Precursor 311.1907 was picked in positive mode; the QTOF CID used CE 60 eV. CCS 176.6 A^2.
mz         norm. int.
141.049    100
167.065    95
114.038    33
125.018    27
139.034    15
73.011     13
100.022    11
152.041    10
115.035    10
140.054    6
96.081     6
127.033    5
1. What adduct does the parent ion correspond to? [M+H]+
2. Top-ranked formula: C15H26N4OS
3. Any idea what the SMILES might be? CCN(CC)C(=O)C(C)N1CCN(c2nc(C)cs2)CC1
